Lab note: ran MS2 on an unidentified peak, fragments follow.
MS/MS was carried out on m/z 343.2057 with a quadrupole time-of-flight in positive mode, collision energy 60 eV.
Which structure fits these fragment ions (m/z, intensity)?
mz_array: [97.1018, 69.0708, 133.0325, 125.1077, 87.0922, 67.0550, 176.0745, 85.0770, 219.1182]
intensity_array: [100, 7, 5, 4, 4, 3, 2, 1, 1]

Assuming [M+H]+, what neutral mass results? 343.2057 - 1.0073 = 342.1984 Da.
10 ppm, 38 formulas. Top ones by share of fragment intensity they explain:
C15H24F2N6O +1.3 ppm, 100%
C17H30N2O3S +2.1 ppm, 99%
C18H23FN6 +4.7 ppm, 100%
Equally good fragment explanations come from C17H30N2O3S and C18H23FN6. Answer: C17H30N2O3S, with +2.1 ppm error and RDBE 4.
Main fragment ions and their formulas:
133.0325 C5H9O2S+, loss of C12H22N2O
125.1077 C7H13N2+, loss of C10H18O3S
97.1018 C7H13+, loss of C10H18N2O3S
87.0922 C4H11N2+, loss of C13H20O3S
69.0708 C5H9+, loss of C12H22N2O3S
Each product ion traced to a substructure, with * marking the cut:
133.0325 *C1CCS(=O)(=O)CC1
97.1018 *C1(CC)CCCC1
87.0922 *N1CCN(*)CC1
69.0708 *C1(*)CCCC1
On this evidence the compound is 4-[4-(1-ethylcyclopentanecarbonyl)piperazin-1-yl]-1lambda6-thiane-1,1-dione (C17H30N2O3S), SMILES CCC1(C(=O)N2CCN(C3CCS(=O)(=O)CC3)CC2)CCCC1.
Some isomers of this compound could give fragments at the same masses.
